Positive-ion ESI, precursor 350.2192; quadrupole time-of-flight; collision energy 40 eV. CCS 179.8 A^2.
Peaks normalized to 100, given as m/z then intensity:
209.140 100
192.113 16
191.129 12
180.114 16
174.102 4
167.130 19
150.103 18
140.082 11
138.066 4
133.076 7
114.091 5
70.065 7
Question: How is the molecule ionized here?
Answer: [M+H]+
Question: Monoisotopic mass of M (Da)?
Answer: 349.2114
Question: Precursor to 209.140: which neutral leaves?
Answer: C7H11NO2
Question: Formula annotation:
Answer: C17H27N5O3
Question: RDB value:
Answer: 7
Question: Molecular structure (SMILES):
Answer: CC(=O)Nc1c[nH]nc1C1CCCN(C(=O)CNC(=O)C(C)(C)C)C1
Question: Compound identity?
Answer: N-{2-[3-(4-acetamido-1H-pyrazol-3-yl)piperidin-1-yl]-2-oxoethyl}-2,2-dimethylpropanamide
